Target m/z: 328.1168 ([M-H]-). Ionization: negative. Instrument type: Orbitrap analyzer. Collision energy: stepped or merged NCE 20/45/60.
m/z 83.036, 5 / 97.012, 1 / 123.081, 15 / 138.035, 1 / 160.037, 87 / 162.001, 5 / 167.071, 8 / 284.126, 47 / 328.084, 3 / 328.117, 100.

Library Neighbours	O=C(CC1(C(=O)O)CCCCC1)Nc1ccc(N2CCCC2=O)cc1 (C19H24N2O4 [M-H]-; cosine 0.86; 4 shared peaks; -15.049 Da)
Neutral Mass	329.1239
Candidate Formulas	C16H18F3NO3 (+0.6 ppm), C13H23Cl2F2N3 (+1.1 ppm), C11H22ClF2N5S (-3.6 ppm), C12H20N5O4P (-3.7 ppm), C12H25FNO4PS (+4.5 ppm); 27 CHNOPSFCl formulas within 5 ppm
Formula	C16H18F3NO3
Rdbe	7
Name	(1-{2-oxo-2-[4-(trifluoromethyl)anilino]ethyl}cyclopentyl)acetic acid
Smiles	O=C(O)CC1(CC(=O)Nc2ccc(C(F)(F)F)cc2)CCCC1
